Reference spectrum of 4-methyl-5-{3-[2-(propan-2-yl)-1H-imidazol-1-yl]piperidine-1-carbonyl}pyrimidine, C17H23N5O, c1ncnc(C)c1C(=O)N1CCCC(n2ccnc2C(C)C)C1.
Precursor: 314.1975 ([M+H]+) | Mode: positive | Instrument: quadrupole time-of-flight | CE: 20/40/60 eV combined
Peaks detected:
dominant (> 30 %) at m/z 121.0403 / 204.1138 / 314.1981.
intermediate (5–30 %) at m/z 93.0451.
minor (≤ 5 %) at m/z 84.0812 / 111.0922.
CCS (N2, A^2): 178.1
